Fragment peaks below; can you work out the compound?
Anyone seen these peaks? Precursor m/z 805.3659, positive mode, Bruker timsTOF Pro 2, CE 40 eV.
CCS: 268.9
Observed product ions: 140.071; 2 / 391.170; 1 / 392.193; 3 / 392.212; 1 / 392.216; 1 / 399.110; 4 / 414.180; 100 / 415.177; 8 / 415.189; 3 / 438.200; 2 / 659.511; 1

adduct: [2M+Na]+
neutral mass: 391.1896
formula: C23H25N3O3
groups: amide; benzene ring; pyrazole
smiles: CCOc1cc2c(cc1NC(=O)CCc1cnn(-c3ccccc3)c1)OC(C)C2
name: N-(5-ethoxy-2-methyl-2,3-dihydro-1-benzofuran-6-yl)-3-(1-phenyl-1H-pyrazol-4-yl)propanamide
